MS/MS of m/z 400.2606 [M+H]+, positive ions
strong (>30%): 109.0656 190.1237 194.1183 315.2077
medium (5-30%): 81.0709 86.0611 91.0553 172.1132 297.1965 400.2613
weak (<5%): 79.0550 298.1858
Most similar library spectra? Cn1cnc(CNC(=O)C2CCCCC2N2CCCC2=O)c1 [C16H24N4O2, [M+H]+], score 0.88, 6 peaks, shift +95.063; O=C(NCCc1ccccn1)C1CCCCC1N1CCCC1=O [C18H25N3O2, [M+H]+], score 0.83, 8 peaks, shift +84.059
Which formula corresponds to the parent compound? C23H33N3O3
State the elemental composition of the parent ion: C23H34N3O3+
Which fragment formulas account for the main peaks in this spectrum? 315.2077 C19H27N2O2+, 194.1183 C11H16NO2+, 190.1237 C12H16NO+, 172.1132 C12H14N+, 109.0656 C7H9O+, 91.0553 C7H7+, 86.0611 C4H8NO+, 81.0709 C6H9+
Functional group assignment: amide, lactam, alcohol, tertiary amine, benzene ring, pyrrolidine
Output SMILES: c1ccccc1CN1CC(O)CC1CNC(=O)C1CCCCC1N1CCCC1=O
Instrument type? Bruker timsTOF Pro 2
Collision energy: 40 eV
Collision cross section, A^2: 191.2
